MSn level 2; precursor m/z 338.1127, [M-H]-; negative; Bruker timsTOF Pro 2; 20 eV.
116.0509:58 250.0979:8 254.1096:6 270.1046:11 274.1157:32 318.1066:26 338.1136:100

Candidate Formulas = C10H22Cl2F3N5 (-1.4 ppm), C16H16F3N3O2 (+1.5 ppm), C13H17N5O6 (+6.2 ppm); 64 CHNOPSFCl formulas within 10 ppm
Formula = C16H16F3N3O2
Fragments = 318.1066 C16H14F2N3O2-, 274.1157 C15H14F2N3-, 270.1046 C15H13FN3O-, 254.1096 C15H13FN3-, 250.0979 C15H12N3O-
Neutral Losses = FH (hydrogen fluoride) to 318.1066
Rdbe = 9
Smiles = c1cc(CN2CC(C(=O)O)C(C(F)(F)F)C2)nn1-c1ccccc1
